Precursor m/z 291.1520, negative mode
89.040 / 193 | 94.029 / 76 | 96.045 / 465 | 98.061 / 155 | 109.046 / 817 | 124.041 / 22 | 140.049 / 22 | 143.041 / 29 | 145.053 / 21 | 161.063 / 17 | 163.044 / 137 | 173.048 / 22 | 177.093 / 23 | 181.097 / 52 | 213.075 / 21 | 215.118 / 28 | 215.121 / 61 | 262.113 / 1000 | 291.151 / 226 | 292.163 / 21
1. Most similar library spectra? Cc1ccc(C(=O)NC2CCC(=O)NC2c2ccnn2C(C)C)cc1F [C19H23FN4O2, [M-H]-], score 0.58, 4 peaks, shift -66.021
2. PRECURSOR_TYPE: [M-H]-
3. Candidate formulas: C16H21FN2O2 (+2.0 ppm), C19H20N2O (+5.9 ppm), C9H18F2N8O (+7.2 ppm), C13H25FN2O2S (-9.6 ppm); 14 CHNOPSFCl formulas within 10 ppm
4. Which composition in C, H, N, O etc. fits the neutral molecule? C16H21FN2O2
5. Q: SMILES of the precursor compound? CCC(NC(=O)C1CCCC(=O)N1)c1ccc(C)c(F)c1
6. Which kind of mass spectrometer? Bruker timsTOF Pro 2
7. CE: 40 eV
8. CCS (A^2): 175.1
